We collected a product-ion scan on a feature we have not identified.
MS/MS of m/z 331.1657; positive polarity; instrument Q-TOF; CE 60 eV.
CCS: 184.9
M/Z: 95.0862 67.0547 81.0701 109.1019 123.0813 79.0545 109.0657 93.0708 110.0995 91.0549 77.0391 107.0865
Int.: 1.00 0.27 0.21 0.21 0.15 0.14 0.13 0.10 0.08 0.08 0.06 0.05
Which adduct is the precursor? [M+H]+. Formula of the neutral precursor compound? C18H22N2O4. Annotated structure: COc1cccc(NC(=O)CN2C(=O)CC3(CCCCC3)C2=O)c1.
